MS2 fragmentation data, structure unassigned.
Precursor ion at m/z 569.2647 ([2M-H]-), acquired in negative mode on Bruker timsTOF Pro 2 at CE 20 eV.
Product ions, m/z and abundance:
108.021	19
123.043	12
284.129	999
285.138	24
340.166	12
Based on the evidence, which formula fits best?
C17H19NO3
Which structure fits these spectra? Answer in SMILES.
O=C(COc1ccc(O)cc1)NCCCc1ccccc1
